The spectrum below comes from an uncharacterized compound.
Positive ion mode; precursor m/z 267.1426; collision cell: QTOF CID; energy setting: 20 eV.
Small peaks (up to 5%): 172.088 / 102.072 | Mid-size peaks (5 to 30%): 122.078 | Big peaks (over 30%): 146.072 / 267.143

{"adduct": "[M+H]+", "formula": "C13H16F2N4", "name": "2-[4-(2,2-difluoropropyl)piperazin-1-yl]pyridine-3-carbonitrile", "smiles": "CC(F)(F)CN1CCN(c2ncccc2C#N)CC1"}
